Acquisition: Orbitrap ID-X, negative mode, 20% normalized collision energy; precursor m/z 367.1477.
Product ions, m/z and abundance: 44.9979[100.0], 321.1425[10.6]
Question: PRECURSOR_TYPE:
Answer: [M+HCOO]-
Question: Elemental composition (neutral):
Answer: C17H20F2N2O2
Question: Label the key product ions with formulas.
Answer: 321.1425 C17H19F2N2O2-
Question: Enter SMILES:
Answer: NC(=O)c1cccc2c1CCCN2C(=O)C1CCC(F)(F)CC1
